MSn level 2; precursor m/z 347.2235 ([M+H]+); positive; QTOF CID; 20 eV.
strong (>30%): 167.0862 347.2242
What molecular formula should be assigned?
C22H26N4
Seeing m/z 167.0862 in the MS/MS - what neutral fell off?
C9H16N4
Enter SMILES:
c1cccc(C(NCCc2nnc3n2CCCCC3)c2ccccc2)c1
